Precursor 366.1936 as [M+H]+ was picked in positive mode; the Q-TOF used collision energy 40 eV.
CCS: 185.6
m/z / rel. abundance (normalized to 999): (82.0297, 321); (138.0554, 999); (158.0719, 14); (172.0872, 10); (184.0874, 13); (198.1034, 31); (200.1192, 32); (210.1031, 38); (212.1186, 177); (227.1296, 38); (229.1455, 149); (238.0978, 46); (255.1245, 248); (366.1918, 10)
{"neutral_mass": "365.1852", "precursor_ion": "C20H24N5O2+", "fragments": "255.1245 C14H15N4O+, 238.0978 C14H12N3O+, 229.1455 C13H17N4+, 227.1296 C13H15N4+, 212.1186 C13H14N3+, 210.1031 C13H12N3+, 138.0554 C7H8NO2+, 82.0297 C4H4NO+", "formula": "C20H23N5O2", "rdbe": "12", "groups": "amide, benzene ring, piperidine", "smiles": "CCc1onc(C)c1C(=O)N1CCCC(c2n[nH]c(-c3ccccc3)n2)C1", "name": "1-(5-ethyl-3-methyl-1,2-oxazole-4-carbonyl)-3-(5-phenyl-1H-1,2,4-triazol-3-yl)piperidine"}
